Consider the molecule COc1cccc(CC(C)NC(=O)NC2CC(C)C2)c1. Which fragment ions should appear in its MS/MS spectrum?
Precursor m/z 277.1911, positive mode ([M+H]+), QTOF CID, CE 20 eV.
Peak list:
mz,intensity
149.0967,100
166.1234,34
121.0652,28
129.1028,4
277.1915,2
86.0964,2
CCS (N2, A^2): 165.1
